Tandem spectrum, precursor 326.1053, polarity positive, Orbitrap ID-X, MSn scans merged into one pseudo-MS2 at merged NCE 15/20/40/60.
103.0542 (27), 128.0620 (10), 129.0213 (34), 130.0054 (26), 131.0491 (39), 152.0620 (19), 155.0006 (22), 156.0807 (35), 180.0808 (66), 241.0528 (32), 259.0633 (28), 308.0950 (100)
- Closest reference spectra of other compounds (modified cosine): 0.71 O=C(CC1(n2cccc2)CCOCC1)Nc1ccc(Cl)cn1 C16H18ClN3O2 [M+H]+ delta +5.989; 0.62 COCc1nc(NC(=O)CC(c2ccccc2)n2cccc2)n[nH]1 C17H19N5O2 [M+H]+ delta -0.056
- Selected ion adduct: [M+H]+
- Candidate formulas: C18H16ClN3O (-0.5 ppm), C10H20ClN5O3S (+1.5 ppm), C12H17F2NO7 (+2.2 ppm), C7H19Cl2F2N7O (-4.9 ppm); 26 CHNOPSFCl formulas within 5 ppm
- Molecular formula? C18H16ClN3O
- Resolved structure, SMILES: O=C(CC(c1ccccc1)n1cccc1)Nc1ccc(Cl)cn1
- What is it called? N-(5-chloropyridin-2-yl)-3-phenyl-3-(1H-pyrrol-1-yl)propanamide
